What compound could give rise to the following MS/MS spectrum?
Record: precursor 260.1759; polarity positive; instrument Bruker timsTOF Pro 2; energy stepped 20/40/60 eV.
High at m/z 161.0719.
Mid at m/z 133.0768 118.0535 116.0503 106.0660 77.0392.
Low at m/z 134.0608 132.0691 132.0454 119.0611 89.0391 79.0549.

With [M+H]+ as the ion type, we get M = 260.1759 - 1.0073 = 259.1686.
Entry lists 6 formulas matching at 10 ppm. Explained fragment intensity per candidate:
C15H21N3O +0.6 ppm, 100%
C12H22FN3O2 -3.8 ppm, 3%
C8H18FN9 +6.6 ppm, 19%
The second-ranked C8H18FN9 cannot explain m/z 161.0719, whereas C15H21N3O assigns it as C9H9N2O+.
Chosen: C15H21N3O. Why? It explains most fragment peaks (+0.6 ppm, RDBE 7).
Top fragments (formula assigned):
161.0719 C9H9N2O+, loss of C6H13N
133.0768 C8H9N2+, loss of C7H13NO
132.0454 C8H6NO+, loss of C7H16N2
119.0611 C7H7N2+, loss of C8H15NO
118.0535 C7H6N2+, loss of C8H16NO
79.0549 C6H7+, loss of C9H15N3O
77.0392 C6H5+, loss of C9H17N3O
Answer: [(1-methylcyclobutyl)methyl]({[3-(5-methylfuran-2-yl)-1H-pyrazol-4-yl]methyl})amine; C15H21N3O; Cc1ccc(-c2n[nH]cc2CNCC2(C)CCC2)o1
